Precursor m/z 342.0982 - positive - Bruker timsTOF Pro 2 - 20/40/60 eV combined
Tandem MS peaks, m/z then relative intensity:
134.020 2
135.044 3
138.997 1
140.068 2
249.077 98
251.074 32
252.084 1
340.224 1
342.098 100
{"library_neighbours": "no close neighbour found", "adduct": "[M+Na]+", "candidate_formulas": "C16H18ClN3O2 (+0.7 ppm), C14H14FN5O3 (+2.9 ppm), C14H17N5O2S (-4.1 ppm), C9H17N7O4S (+8.5 ppm), C12H22N3O3PS (-9.3 ppm); 56 CHNOPSFCl formulas within 10 ppm", "formula": "C16H18ClN3O2", "groups": "amide, benzene ring, aryl chloride", "smiles": "C(CC)N(CC(=O)Nc1ccc(Cl)cc1)C(=O)c1ccc[nH]1"}
